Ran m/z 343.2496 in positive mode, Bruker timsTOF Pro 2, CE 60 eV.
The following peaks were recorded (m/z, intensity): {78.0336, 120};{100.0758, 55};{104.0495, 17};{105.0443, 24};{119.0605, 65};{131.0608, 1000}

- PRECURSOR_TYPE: [M+H]+
- What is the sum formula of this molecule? C20H30N4O
- SMILES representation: O1CCN(CC2(CNCc3cnc4ccccn34)CCCCC2)CC1
